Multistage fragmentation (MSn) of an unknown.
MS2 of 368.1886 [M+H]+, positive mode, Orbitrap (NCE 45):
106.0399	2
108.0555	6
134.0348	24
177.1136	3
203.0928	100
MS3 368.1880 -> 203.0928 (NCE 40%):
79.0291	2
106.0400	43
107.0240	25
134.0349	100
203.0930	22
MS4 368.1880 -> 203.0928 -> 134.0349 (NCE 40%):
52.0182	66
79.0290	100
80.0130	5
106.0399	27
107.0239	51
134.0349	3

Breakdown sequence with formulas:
C20H23FN5O+ -(C10H12FN)-> C10H11N4O+
{"formula": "C20H22FN5O", "smiles": "CC(C)c1nnc2ccc(NC(=O)NC3CC(c4cccc(F)c4)C3)cn12", "name": "1-[3-(propan-2-yl)-[1,2,4]triazolo[4,3-a]pyridin-6-yl]-3-[(1r,3r)-3-(3-fluorophenyl)cyclobutyl]urea"}
